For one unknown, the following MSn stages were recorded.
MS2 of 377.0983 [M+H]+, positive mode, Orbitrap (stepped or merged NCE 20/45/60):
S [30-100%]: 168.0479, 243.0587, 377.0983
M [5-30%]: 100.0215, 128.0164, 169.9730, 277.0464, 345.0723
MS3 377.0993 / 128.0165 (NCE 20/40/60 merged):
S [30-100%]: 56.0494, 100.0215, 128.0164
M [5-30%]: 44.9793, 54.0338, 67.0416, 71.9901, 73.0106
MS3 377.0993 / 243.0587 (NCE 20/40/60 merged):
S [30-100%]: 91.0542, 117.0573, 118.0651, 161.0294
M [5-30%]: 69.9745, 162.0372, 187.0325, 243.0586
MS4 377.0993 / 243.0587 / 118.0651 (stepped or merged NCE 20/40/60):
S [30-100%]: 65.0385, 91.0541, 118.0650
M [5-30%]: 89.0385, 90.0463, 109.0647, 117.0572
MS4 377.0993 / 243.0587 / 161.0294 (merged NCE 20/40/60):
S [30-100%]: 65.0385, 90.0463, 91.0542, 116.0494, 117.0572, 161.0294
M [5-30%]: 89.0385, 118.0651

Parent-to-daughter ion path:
C18H21N2O3S2+, minus C5H10O2S gives C13H11N2OS+
Proposed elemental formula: C18H20N2O3S2
2D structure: CCC(Sc1nc2c(c(=O)n1-c1ccc(C)cc1)SCC2)C(=O)OC
